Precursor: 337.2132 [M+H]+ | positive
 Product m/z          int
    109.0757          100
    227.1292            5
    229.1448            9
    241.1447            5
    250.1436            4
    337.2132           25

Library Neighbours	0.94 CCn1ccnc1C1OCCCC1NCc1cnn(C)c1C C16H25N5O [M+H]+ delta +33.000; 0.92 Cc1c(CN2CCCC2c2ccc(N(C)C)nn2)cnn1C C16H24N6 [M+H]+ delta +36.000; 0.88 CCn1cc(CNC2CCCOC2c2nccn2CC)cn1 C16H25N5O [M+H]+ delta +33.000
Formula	C19H24N6
Precursor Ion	C19H25N6+
Name	1-[(1,5-dimethyl-1H-pyrazol-4-yl)methyl]-4-(4-phenyl-4H-1,2,4-triazol-3-yl)piperidine
Smiles	Cc1c(CN2CCC(c3nncn3-c3ccccc3)CC2)cnn1C
Instrument	Orbitrap ID-X
Collision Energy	20% (normalized)
